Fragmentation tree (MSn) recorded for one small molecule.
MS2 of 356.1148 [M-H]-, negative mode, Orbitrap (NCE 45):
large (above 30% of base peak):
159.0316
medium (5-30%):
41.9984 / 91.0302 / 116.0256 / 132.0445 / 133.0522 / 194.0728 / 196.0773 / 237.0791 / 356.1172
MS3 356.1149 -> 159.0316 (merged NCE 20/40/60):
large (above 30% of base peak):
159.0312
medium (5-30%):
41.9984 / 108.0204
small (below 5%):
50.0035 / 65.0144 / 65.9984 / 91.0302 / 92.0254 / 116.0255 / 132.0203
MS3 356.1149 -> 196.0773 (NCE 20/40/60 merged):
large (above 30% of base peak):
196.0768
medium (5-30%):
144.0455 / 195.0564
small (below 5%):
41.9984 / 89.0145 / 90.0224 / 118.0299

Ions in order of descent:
C20H14N5O2- -(C13H11NO)-> C7H3N4O-
C20H14N5O2- -(C7H4N4O)-> C13H10NO-
Question: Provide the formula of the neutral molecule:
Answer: C20H15N5O2
Question: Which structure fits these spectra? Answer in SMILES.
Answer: O=C(Nc1ccccc1)c1cccc(C(=O)Nc2ccc3nncn3c2)c1
